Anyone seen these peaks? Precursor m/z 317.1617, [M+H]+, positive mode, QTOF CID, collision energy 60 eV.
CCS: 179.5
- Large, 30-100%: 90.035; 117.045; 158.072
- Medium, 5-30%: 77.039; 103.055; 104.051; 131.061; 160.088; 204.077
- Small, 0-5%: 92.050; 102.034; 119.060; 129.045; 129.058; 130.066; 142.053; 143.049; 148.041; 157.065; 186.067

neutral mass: 316.1535
formula: C16H20N4O3
rdbe: 9
smiles: Cc1nc(-c2cccc(C(=O)OC(C)C(=O)NC(C)C)c2)n[nH]1
name: 1-[(propan-2-yl)carbamoyl]ethyl 3-(5-methyl-1H-1,2,4-triazol-3-yl)benzoate
